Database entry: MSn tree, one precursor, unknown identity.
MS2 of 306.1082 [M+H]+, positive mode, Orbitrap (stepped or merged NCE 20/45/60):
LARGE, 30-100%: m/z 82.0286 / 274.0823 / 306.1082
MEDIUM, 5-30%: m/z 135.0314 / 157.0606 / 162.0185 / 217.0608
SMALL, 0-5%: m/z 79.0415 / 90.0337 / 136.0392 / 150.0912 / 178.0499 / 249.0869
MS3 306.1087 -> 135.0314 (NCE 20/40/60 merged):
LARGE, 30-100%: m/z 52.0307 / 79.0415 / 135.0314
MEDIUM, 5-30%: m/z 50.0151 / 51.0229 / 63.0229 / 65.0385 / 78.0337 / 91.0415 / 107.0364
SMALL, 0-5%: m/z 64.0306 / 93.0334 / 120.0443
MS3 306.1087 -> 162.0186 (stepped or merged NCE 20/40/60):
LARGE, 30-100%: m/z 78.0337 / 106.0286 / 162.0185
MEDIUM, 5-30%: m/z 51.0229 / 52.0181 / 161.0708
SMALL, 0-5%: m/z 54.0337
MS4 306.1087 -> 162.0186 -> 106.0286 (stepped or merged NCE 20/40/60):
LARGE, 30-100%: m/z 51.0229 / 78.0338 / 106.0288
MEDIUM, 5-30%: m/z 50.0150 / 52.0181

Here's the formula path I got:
C14H16N3O5+ -(C7H11N2O3)-> C7H5NO2+
Formula:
C14H15N3O5
Please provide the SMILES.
COC(=O)Nc1cccc(Oc2cc(=O)n(C)c(=O)n2C)c1
